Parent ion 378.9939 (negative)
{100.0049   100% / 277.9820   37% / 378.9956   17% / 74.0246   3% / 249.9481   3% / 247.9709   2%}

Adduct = [M-H]-
Neutral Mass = 380.0008
Formula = C15H13BrN2O5
Fragments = 277.9820 C12H9BrNO2-; 100.0049 C3H2NO3-
Rdbe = 10
Smiles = O=C(O)CNC(=O)c1c[nH]cc1-c1cc(Br)c2c(c1)OCCO2
Instrument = Bruker timsTOF Pro 2
Collision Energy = 20 eV
Ccs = 179.7
